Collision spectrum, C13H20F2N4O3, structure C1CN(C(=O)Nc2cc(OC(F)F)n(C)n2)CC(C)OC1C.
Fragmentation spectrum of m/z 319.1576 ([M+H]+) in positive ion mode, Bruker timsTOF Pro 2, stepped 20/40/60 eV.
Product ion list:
130.1236 100
190.0432 85
319.1581 79
140.0463 77
88.0766 35
156.1028 13
114.0558 8
112.1132 5
70.0659 4
112.0513 3
110.0246 2
164.0637 2
Collision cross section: 174.0
